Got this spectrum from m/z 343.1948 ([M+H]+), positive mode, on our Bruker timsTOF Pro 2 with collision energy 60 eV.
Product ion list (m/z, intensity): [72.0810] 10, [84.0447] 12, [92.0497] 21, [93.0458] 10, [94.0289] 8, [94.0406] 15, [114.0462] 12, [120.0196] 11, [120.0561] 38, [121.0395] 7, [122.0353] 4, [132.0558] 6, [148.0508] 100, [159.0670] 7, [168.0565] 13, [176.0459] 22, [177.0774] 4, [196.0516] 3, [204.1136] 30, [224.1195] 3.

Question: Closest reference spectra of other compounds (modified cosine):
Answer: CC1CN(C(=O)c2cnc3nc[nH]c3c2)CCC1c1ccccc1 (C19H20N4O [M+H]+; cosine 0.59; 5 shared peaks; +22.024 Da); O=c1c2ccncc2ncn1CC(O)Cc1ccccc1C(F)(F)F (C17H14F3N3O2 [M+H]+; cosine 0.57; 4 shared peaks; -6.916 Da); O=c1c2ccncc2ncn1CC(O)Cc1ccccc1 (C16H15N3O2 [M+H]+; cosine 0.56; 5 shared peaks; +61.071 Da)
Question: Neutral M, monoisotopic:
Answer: 342.1867
Question: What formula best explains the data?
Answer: C16H24F2N4O2
Question: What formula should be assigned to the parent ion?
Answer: C16H25F2N4O2+
Question: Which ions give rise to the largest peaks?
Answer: 204.1136 C11H14N3O+; 168.0565 C7H7FN3O+; 92.0497 C6H6N+
Question: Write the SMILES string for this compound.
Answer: CC(C)Cn1cc(NC(=O)C2CC(=O)N(C(C)C)C2)c(C(F)F)n1
